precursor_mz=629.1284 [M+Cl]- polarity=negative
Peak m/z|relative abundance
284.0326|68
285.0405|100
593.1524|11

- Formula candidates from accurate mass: C27H30O15 (+0.9 ppm), C21H29ClF6N6O3S (-4.1 ppm), C29H28ClFN6O3S (-4.4 ppm); 455 CHNOPSFCl formulas within 5 ppm
- From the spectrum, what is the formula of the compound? C27H30O15
- Give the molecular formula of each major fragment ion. 593.1524 C27H29O15-, 285.0405 C15H9O6-, 284.0326 C15H8O6-
- What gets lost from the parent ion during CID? ClH (hydrogen chloride) to 593.1524
- Groups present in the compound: phenol, alcohol, glycoside, benzene ring
- Molecular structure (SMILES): CC1OC(OC2C(Oc3cc(O)c4c(=O)cc(-c5ccc(O)c(O)c5)oc4c3)OC(CO)C(O)C2O)C(O)C(O)C1O
- Compound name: Lonicerin
- Taxa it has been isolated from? Cynara cardunculus, Mentha x piperita, Lonicera japonica, Trachycarpus fortunei and 16 more
- Which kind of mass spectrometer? Orbitrap ID-X
- CE: NCE 15/20/60 merged
